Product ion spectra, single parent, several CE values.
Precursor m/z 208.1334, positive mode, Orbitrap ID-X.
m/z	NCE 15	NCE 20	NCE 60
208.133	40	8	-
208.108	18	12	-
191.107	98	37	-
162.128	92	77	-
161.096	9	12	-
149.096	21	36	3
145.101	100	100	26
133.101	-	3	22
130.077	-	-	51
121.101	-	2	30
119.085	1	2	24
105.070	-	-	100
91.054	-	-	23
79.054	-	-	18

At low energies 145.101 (C11H13+) dominates the spectrum; 105.070 (C8H9+) does so at high energies.
Precursor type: [M+H]+. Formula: C12H17NO2. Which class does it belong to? Organic acids and derivatives / Carboxylic acids and derivatives. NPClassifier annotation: Amino acids and Peptides; Small peptides. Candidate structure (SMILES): C(=O)(O)C(N)Cc1c(C)cc(C)cc1C. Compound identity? 2-Amino-3-(2,4,6-trimethylphenyl)propanoic acid. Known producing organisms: Mus musculus.
